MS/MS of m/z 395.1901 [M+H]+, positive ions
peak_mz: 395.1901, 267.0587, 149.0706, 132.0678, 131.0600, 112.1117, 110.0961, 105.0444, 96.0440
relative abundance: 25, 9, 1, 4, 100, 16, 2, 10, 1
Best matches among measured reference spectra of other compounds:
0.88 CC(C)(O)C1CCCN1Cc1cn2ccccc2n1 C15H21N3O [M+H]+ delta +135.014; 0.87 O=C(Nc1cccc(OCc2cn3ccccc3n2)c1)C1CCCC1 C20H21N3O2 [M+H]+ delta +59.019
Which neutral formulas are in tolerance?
C22H26N4OS (+0.2 ppm), C13H27ClN8O4 (-3.9 ppm), C24H27ClN2O (+4.1 ppm), C11H28F2N6O5S (+4.6 ppm); 52 CHNOPSFCl formulas within 5 ppm
So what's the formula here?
C22H26N4OS
Annotate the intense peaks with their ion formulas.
267.0587 C15H11N2OS+; 132.0678 C8H8N2+; 131.0600 C8H7N2+; 112.1117 C7H14N+
Note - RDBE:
12
What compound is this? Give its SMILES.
c1cccc(SCc2cn3ccccc3n2)c1C(=O)NCC1CCN(C)CC1
Instrument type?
Orbitrap ID-X
Collision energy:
merged NCE 20/45/60
